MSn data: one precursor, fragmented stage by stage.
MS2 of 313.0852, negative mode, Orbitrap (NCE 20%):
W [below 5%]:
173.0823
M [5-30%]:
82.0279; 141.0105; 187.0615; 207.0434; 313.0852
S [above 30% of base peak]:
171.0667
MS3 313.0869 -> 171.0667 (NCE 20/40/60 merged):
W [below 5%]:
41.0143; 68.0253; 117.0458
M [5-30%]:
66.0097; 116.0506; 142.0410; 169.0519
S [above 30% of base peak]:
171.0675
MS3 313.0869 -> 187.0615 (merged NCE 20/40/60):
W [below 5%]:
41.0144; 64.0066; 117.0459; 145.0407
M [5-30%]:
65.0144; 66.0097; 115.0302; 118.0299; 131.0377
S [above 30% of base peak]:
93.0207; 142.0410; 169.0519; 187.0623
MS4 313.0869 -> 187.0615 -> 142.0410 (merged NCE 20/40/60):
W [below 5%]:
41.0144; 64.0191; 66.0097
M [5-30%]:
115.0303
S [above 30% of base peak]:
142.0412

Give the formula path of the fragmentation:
C16H14ClN4O- -(C7H7ClO)-> C9H7N4-
C16H14ClN4O- -(C7H7Cl)-> C9H7N4O- -(CH3NO)-> C8H4N3-
Question: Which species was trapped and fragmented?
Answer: [M-H]-
Question: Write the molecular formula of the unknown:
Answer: C16H15ClN4O
Question: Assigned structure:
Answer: Clc1cccc(COc2ccccc2CNc2ncn[nH]2)c1
